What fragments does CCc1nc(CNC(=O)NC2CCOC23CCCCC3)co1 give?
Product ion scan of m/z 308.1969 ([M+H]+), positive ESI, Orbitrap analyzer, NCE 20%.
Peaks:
- x=127.087 y=100
- x=110.060 y=19
- x=170.093 y=18
- x=156.138 y=14
- x=121.101 y=9
- x=308.197 y=7
- x=153.066 y=3
- x=82.065 y=3
